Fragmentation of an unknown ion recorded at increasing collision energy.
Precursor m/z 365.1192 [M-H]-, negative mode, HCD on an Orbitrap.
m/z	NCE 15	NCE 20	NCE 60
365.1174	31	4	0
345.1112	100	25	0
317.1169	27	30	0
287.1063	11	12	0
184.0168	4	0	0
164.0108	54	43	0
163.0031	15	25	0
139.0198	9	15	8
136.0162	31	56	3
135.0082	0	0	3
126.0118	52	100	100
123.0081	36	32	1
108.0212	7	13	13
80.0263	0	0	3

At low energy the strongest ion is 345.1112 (C22H17O4-), but at high energy 126.0118 (C6H3FO2-) outgrows it.
1. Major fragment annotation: 345.1112 C22H17O4-; 317.1169 C21H17O3-; 287.1063 C20H15O2-; 164.0108 C8H4O4-; 163.0031 C8H3O4-; 139.0198 C7H4FO2-; 136.0162 C7H4O3-; 126.0118 C6H3FO2-
2. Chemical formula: C22H19FO4
3. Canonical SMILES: Cc1ccccc1-c1cccc(COc2ccc(OCC(=O)O)c(F)c2)c1
